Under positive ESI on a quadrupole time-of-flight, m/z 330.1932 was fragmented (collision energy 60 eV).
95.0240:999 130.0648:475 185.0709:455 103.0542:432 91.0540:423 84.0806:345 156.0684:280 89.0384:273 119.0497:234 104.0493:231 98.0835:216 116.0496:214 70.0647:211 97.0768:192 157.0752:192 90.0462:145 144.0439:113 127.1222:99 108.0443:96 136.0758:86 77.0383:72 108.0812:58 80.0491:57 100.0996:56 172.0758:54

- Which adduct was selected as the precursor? [M+H]+
- Which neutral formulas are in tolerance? C9H25ClFN9O (+1.4 ppm), C17H23N5O2 (+2.3 ppm), C9H28ClN9S (-5.4 ppm), C13H29ClFN3O3 (-6.8 ppm); 27 CHNOPSFCl formulas within 10 ppm
- Write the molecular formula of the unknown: C17H23N5O2
- Peak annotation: 185.0709 C11H9N2O+, 130.0648 C9H8N+, 103.0542 C8H7+, 95.0240 C4H3N2O+, 91.0540 C7H7+
- Give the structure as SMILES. CN1CCN(CCOc2ccc(NC(=O)c3cnc[nH]3)cc2)CC1
- Structure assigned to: N-{4-[2-(4-methylpiperazin-1-yl)ethoxy]phenyl}-1H-imidazole-5-carboxamide
